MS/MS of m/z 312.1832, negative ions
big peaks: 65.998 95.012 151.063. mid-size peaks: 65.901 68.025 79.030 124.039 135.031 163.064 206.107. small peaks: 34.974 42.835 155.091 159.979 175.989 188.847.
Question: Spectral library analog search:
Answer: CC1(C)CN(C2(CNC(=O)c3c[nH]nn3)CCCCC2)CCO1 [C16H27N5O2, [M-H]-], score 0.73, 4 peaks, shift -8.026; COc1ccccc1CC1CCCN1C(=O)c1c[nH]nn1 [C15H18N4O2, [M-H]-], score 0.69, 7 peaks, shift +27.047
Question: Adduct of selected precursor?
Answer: [M-H]-
Question: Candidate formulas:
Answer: C9H25ClFN9 (-0.2 ppm), C17H23N5O (+0.7 ppm), C9H27N7O3S (+2.8 ppm), C12H23F4N5 (+4.8 ppm), C13H29ClFN3O2 (-8.8 ppm); 18 CHNOPSFCl formulas within 10 ppm
Question: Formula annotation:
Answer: C17H23N5O
Question: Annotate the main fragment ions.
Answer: 206.107 C9H12N5O-; 151.063 C6H7N4O-; 135.031 C5H3N4O-; 95.012 C3HN3O-; 68.025 C2H2N3-
Question: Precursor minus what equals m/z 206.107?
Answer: C8H10
Question: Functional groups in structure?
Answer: amide, tertiary amine, benzene ring, piperidine
Question: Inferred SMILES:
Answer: c1cc(CN2CCC(CNC(=O)c3c[nH]nn3)CC2)ccc1C
Question: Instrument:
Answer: Bruker timsTOF Pro 2
Question: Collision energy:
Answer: 60 eV
Question: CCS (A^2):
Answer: 193.5
